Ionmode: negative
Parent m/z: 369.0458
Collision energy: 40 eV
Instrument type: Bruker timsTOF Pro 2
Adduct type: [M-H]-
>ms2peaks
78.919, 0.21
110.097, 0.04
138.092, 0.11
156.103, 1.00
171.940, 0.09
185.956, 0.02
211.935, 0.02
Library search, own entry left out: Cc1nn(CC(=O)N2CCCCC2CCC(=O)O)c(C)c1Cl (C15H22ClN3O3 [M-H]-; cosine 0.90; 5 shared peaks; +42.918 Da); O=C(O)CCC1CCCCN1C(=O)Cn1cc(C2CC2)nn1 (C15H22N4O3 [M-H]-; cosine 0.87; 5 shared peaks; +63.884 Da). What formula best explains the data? C15H19BrN2O4. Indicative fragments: 78.919 = bromide. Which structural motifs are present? carboxylic acid; amide; pyridine; piperidine; aryl bromide. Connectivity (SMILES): O=C(O)CCC1CCCCN1C(=O)Cn1cc(Br)ccc1=O.
